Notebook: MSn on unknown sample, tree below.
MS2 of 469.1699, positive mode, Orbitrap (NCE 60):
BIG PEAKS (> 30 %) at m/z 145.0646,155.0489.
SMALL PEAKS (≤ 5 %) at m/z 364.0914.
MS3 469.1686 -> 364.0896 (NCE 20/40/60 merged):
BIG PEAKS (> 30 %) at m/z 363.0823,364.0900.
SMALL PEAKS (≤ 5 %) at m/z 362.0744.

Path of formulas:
C27H25N4O2S+ -(C4H11NO2)-> C23H14N3S+
Question: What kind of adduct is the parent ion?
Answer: [M+H]+
Question: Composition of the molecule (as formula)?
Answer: C27H24N4O2S
Question: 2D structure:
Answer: c1(-c2ccccc2NC(=O)c2ccc3ccccc3c2)cn2c(CN3CCC(O)C3)csc2n1
